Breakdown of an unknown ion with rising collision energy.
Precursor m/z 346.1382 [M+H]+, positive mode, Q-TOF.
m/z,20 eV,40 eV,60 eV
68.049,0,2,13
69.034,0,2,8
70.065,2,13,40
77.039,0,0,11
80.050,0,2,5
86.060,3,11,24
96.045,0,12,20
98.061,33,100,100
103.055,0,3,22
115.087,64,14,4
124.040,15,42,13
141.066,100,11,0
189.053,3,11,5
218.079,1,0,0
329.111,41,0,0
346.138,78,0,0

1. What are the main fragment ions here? 329.111 C15H16F3N2O3+; 189.053 C9H8F3O+; 124.040 C6H6NO2+; 115.087 C5H11N2O+; 103.055 C8H7+; 98.061 C5H8NO+; 96.045 C5H6NO+; 86.060 C4H8NO+
2. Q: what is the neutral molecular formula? C15H18F3N3O3
3. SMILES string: FC(F)(F)Oc1ccc(CCNC(=O)N2CCC(C(N)=O)C2)cc1
